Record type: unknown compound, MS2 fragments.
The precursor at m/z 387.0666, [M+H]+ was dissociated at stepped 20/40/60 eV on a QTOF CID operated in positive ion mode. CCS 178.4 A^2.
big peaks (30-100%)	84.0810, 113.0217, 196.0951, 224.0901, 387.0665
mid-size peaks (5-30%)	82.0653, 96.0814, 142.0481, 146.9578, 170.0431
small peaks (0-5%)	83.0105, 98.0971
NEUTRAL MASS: 386.0582
PRECURSOR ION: C13H18F3N2O4S2+
FRAGMENTS: 196.0951 C8H13F3NO+, 113.0217 C3H4F3O+, 84.0810 C5H10N+
DIAGNOSTIC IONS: 84.0810 = tetrahydropyridinium (piperidine type)
FORMULA: C13H17F3N2O4S2
GROUPS: amide, sulfonamide, piperidine, thiophene, trifluoromethyl
SMILES: O=C(COCC(F)(F)F)N1CCC(NS(=O)(=O)c2cccs2)CC1
